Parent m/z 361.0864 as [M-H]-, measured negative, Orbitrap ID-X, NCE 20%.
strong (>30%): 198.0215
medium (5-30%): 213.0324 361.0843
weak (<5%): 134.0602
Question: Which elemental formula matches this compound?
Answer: C17H18N2O5S
Question: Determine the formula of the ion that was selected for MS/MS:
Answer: C17H17N2O5S-
Question: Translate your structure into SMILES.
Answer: CC(=O)Nc1ccc(S(=O)(=O)NC(Cc2ccccc2)C(=O)O)cc1
